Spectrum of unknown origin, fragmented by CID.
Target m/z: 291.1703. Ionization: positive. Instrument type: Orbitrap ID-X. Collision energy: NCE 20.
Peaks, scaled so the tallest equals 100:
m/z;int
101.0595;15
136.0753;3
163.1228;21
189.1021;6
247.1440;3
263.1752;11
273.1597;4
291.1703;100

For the [M+H]+ case the neutral comes to 291.1703 - 1.0073 = 290.1630 Da.
Formula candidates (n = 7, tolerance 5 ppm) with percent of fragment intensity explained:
C16H22N2O3 -0.1 ppm, 100%
C14H24F2N2S +0.7 ppm, 33%
C9H22N8OS -2.4 ppm, 12%
C10H23N6O2P +3.5 ppm, 76%
C13H23FN2O4 -4.0 ppm, 24%
C16H22N2O3 accounts for the largest share of fragment intensity and is selected (-0.1 ppm, RDBE 7).
Key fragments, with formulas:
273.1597 C16H21N2O2+, loss of water (H2O)
263.1752 C15H23N2O2+, loss of carbon monoxide (CO)
247.1440 C14H19N2O2+, loss of C2H4O
189.1021 C11H13N2O+, loss of C5H10O2
163.1228 C10H15N2+, loss of C6H8O3
136.0753 C8H10NO+, loss of C8H13NO2
101.0595 C5H9O2+, loss of C11H14N2O
Formula C16H22N2O3 - structure CC1OCCOC1C(=O)N1CCC(c2ccccn2)CC1.
